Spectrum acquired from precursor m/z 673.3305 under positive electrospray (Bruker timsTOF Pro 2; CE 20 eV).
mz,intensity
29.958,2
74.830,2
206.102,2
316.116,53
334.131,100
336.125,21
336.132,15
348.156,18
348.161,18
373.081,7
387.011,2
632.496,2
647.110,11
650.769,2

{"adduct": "[2M+Na]+", "formula": "C17H27NO3S"}
